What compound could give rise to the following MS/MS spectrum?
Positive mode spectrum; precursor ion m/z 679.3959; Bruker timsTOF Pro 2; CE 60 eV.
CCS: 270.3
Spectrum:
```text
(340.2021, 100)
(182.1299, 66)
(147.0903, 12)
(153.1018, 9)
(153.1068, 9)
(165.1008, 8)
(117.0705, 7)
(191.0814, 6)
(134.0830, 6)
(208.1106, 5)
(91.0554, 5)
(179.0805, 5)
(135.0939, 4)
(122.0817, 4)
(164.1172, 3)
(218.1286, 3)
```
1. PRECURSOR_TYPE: [2M+H]+
2. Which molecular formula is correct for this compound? C20H25N3O2
3. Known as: 1-[(3S,4R)-3-(hydroxymethyl)-4-(1-methyl-1H-pyrazol-4-yl)pyrrolidin-1-yl]-5-phenylpent-4-en-1-one
4. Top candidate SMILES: Cn1cc(C2CN(C(=O)CCC=Cc3ccccc3)CC2CO)cn1
